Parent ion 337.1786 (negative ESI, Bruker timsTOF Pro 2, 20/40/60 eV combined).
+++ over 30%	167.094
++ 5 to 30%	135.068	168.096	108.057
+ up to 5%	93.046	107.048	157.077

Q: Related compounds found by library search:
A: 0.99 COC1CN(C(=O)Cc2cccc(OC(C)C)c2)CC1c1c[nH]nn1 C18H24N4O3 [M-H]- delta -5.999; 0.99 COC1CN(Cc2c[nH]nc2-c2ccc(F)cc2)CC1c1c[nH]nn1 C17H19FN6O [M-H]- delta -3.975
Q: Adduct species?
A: [M-H]-
Q: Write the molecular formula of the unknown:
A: C18H22N6O
Q: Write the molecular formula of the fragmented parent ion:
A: C18H21N6O-
Q: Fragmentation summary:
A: 167.094 C7H11N4O-; 135.068 C6H7N4-; 108.057 C5H6N3-
Q: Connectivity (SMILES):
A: COC1CN(Cc2cn[nH]c2-c2cccc(C)c2)CC1c1c[nH]nn1
